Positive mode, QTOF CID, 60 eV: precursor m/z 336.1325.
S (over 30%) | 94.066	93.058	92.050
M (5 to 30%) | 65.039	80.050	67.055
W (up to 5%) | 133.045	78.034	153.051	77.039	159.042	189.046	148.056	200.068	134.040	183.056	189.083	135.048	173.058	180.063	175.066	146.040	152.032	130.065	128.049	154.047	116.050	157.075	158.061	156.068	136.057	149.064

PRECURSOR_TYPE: [M+H]+. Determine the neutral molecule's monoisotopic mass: 335.1245. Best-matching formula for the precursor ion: C17H17F3N3O+. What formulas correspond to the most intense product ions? 200.068 C10H9F3N+; 159.042 C8H6F3+; 94.066 C6H8N+; 93.058 C6H7N+; 92.050 C6H6N+; 80.050 C5H6N+; 78.034 C5H4N+; 77.039 C6H5+. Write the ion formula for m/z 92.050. C6H6N+. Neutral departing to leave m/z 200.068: C7H8N2O. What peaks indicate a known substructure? 77.039 = phenyl. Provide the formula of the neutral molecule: C17H16F3N3O. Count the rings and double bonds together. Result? 10. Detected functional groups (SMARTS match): lactam, tertiary amine, benzene ring, pyridine, piperazine, trifluoromethyl. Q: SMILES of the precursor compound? O=C1NCCN(Cc2cccnc2)C1c1ccccc1C(F)(F)F.
